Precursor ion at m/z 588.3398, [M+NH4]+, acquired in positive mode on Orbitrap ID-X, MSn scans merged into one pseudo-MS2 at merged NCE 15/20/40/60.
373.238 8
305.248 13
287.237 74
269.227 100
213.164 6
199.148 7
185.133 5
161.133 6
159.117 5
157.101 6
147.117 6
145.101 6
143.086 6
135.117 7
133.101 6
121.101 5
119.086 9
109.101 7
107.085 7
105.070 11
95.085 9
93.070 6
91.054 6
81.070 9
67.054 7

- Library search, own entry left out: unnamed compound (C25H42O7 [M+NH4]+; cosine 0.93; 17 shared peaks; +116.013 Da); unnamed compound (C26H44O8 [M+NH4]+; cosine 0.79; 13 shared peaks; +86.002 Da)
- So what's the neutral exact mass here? 570.3040
- Predicted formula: C29H46O11
- Ion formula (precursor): C29H50NO11+
- Superclass/class: Lipids and lipid-like molecules > Prenol lipids > Terpene glycosides
- Identify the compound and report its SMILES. C=C1C(OC2OC(CO)C(O)C(O)C2O)CC2C(C)(C)C(O)CCC2(C)C1CCC(C)=CCOC(=O)CC(=O)O
